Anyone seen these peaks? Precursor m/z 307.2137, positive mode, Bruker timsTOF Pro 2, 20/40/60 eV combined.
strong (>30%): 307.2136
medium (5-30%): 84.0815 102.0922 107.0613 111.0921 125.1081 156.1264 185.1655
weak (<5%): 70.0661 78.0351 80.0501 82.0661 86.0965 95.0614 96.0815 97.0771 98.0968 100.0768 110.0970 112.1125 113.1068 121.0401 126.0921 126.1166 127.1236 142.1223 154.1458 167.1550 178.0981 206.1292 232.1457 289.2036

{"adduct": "[M+H]+", "fragments": "185.1655 C10H21N2O+, 156.1264 C8H16N2O+, 125.1081 C7H13N2+, 111.0921 C6H11N2+, 107.0613 C6H7N2+, 102.0922 C5H12NO+, 100.0768 C5H10NO+, 84.0815 C5H10N+", "formula": "C16H26N4O2", "smiles": "CCC1CN(CC(=O)Nc2cccnc2)CCN1CC(C)O"}
